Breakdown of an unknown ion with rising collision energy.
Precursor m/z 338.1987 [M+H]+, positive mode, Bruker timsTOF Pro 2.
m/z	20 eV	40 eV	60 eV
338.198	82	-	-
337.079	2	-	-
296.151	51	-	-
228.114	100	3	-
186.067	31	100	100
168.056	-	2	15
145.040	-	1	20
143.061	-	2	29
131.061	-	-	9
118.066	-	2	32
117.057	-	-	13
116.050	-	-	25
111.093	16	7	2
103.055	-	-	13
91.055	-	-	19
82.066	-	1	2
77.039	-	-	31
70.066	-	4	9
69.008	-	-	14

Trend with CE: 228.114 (C13H14N3O+) dominant early, 186.067 (C10H8N3O+) dominant late.
{"formula": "C19H23N5O", "smiles": "N(C(=O)N(CCC#N)C1CC1)c1cc(-c2ccccc2)nn1C(C)C", "name": "3-(2-cyanoethyl)-3-cyclopropyl-1-[3-phenyl-1-(propan-2-yl)-1H-pyrazol-5-yl]urea"}
